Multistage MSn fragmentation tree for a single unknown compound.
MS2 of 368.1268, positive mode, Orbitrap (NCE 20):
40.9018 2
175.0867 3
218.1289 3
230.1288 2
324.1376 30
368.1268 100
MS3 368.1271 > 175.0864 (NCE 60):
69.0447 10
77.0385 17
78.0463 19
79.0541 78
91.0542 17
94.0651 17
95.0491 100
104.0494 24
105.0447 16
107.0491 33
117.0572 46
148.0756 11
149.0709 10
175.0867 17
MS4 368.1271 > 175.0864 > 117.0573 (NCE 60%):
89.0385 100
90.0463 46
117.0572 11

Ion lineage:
C16H22N3O5S+ -(C6H11NO4S)-> C10H11N2O+
Adduct: [M+H]+
Formula: C16H21N3O5S
Smiles: Cc1ccc2oc(N3CCN(CCS(=O)(=O)CC(=O)O)CC3)nc2c1
